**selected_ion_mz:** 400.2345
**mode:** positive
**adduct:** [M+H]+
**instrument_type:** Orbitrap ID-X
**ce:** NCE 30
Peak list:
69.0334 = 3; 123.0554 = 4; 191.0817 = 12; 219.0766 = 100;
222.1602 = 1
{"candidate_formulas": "C21H29N5O3 (+0.5 ppm), C13H33N7O5S (+2.1 ppm), C16H30ClN9O (+2.6 ppm); 26 CHNOPSFCl formulas within 5 ppm", "formula": "C21H29N5O3", "fragments": "219.0766 C11H11N2O3+; 191.0817 C10H11N2O2+; 123.0554 C6H7N2O+; 69.0334 C4H5O+", "smiles": "Cc1nn(C)c(C)c1CCCN(C)C(=O)COc1ccc(NC(=O)C2CC2)cn1", "name": "N-[6-({METHYL[3-(1,3,5-TRIMETHYL-1H-PYRAZOL-4-YL)PROPYL]CARBAMOYL}METHOXY)PYRIDIN-3-YL]CYCLOPROPANECARBOXAMIDE"}
